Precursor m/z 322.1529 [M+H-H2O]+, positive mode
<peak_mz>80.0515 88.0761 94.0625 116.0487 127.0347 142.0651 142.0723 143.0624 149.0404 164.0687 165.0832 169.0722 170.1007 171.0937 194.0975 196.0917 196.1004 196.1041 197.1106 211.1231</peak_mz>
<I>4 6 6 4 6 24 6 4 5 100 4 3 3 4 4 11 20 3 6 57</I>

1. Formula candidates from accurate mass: C17H20F3N3O (+1.0 ppm), C15H25N5S2 (+3.1 ppm), C11H25N5O5S (-4.3 ppm), C17H23F2N3S (-5.6 ppm); 45 CHNOPSFCl formulas within 10 ppm
2. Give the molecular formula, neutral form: C17H20F3N3O
3. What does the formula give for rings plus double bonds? 8
4. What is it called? [2-({[1-(2,2,2-trifluoroethyl)pyrrolidin-3-yl]methyl}amino)quinolin-3-yl]methanol
5. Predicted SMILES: c12ccccc1nc(NCC1CCN(CC(F)(F)F)C1)c(CO)c2
6. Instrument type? Bruker timsTOF Pro 2
7. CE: 40 eV
8. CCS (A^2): 166.2
